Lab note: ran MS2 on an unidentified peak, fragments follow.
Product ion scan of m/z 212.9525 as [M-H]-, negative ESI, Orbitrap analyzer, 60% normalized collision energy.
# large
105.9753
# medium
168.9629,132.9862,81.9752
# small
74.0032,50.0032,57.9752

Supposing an [M-H]- ion, M works out to 212.9525 + 1.0073 = 213.9598 Da.
Accurate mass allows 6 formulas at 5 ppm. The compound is C7H3ClN2O2S (-2.8 ppm, 7 rings plus double bonds).
Interpreting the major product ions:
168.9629 C6H2ClN2S-, loss of carbon dioxide (CO2)
132.9862 C6HN2S-, loss of CHClO2
Pretty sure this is 4-CHLOROTHIENO[2,3-D]PYRIMIDINE-6-CARBOXYLIC ACID, C7H3ClN2O2S, SMILES O=C(O)c1cc2c(Cl)ncnc2s1.
